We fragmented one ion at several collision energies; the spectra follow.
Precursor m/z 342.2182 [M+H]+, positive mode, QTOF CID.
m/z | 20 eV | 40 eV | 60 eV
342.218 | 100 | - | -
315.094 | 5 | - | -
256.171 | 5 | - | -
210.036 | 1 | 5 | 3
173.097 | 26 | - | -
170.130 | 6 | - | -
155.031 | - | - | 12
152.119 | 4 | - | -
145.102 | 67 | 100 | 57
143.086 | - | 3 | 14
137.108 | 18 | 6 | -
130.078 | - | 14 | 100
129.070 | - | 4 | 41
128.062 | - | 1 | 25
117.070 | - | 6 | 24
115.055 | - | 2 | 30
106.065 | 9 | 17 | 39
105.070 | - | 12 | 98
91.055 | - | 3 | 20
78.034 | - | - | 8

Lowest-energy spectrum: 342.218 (C20H28N3O2+) on top. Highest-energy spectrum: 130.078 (C10H10+) on top.
{"fragments": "173.097 C12H13O+; 145.102 C11H13+; 143.086 C11H11+; 137.108 C8H13N2+; 130.078 C10H10+; 129.070 C10H9+; 128.062 C10H8+; 117.070 C9H9+", "formula": "C20H27N3O2", "smiles": "Cc1cc(C)cc(C2(C(=O)N3CCCC(N4CCNC4=O)C3)CC2)c1"}
